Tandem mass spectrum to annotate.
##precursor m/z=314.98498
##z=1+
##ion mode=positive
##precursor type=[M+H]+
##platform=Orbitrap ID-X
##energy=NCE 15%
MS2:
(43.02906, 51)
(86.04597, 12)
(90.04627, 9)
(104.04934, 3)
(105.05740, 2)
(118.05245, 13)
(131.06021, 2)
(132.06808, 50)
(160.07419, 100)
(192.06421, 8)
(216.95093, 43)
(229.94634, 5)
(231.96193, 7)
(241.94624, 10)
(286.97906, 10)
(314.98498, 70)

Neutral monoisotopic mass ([M+H]+): 314.98498 - 1.0073 = 313.9777 Da
The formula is C8H7IN6 (0.0 ppm, RDBE 8).
So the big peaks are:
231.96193 C7H7IN+, loss of CHN5
229.94634 C7H5IN+, loss of CH3N5
86.04597 CH4N5+, loss of C7H4IN
Which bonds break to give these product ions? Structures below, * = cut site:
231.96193 *N=Cc1cccc(I)c1
229.94634 *N=Cc1cccc(I)c1
86.04597 *n1nnnc1N
The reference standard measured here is N-(5-amino-1H-tetraazol-1-yl)-N-(3-iodobenzylidene)amine, C8H7IN6, Nc1nnnn1N=Cc1cccc(I)c1.
